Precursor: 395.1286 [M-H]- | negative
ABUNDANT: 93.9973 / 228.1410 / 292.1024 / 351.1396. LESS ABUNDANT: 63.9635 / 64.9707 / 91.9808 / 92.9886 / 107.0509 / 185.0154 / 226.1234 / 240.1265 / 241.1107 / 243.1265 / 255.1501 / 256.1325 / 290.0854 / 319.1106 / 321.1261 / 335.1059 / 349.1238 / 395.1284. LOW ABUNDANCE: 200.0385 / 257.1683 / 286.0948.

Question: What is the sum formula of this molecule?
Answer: C18H24N2O6S
Question: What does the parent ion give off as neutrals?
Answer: CO2 (carbon dioxide) to 351.1396; CH2O2 (formic acid (or H2O + CO)) to 349.1238
Question: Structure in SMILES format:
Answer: CNS(=O)(=O)c1cc(C(=O)N2C(C(=O)O)CC3CCCCC32)ccc1OC
Question: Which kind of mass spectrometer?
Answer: Bruker timsTOF Pro 2
Question: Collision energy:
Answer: 40 eV
Question: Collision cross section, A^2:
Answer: 189.1
